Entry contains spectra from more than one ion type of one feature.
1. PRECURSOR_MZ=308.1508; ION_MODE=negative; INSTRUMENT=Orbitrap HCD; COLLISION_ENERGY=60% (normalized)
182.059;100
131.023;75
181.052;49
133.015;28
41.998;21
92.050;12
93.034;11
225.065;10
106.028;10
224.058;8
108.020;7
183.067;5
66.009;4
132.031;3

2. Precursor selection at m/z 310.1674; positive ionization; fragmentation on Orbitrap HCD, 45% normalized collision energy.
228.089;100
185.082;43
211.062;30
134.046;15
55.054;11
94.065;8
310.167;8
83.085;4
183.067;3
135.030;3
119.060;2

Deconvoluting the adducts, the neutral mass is 309.1581 from 308.1508 as [M-H]-, 309.1601 from 310.1674 as [M+H]+.
formula: C17H19N5O
fragments: from the [M-H]- precursor, 182.059 C10H6N4-; 181.052 C10H5N4-; 133.015 C5HN4O-; 131.023 C5HN5-; 93.034 C6H5O-
smiles: c1ccc(Oc2nc(NC3CCCCC3)c3[nH]cnc3n2)cc1
